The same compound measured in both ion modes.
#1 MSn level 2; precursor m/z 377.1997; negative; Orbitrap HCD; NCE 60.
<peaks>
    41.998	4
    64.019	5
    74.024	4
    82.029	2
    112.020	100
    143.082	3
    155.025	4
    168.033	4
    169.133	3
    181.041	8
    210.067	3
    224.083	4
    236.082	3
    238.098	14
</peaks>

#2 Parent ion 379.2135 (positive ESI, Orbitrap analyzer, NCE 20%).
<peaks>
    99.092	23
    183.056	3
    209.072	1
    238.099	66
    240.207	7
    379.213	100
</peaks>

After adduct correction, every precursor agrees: 378.2070 from 377.1997 as [M-H]-, 378.2062 from 379.2135 as [M+H]+.
1. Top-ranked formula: C19H27FN4O3
2. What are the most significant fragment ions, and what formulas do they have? from the [M-H]- precursor, 41.998 CNO-
3. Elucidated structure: CC1CCC(NC(=O)CN2CCN(C(=O)c3cc(F)c[nH]c3=O)CC2)CC1
